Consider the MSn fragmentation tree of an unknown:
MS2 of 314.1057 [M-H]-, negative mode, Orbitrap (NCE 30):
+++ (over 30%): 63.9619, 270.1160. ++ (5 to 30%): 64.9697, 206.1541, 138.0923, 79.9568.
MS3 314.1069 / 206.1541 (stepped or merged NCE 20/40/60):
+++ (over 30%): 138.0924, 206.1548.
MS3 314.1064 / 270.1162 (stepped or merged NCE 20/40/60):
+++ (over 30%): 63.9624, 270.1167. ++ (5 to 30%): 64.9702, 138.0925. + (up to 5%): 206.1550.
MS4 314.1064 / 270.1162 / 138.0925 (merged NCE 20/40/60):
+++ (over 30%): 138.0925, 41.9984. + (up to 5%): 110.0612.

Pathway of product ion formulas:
C14H20NO5S-, minus CO4S gives C13H20NO-
C14H20NO5S-, minus CO2 gives C13H20NO3S-, minus C5H8O2S gives C8H12NO-
Question: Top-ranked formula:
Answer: C14H21NO5S
Question: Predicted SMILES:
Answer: C1C2(CCC2)CC1(C(=O)O)C(=O)NCC1CCS(=O)(=O)C1
Question: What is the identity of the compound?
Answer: 2-{[(1,1-dioxo-1lambda6-thiolan-3-yl)methyl]carbamoyl}spiro[3.3]heptane-2-carboxylic acid
